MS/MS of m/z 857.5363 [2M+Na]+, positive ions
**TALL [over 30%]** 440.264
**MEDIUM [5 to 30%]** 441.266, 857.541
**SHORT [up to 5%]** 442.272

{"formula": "C22H35N5O3", "fragments": "440.264 C22H35N5NaO3+", "instrument": "Bruker timsTOF Pro 2", "collision_energy": "20 eV", "ccs": "285.6"}
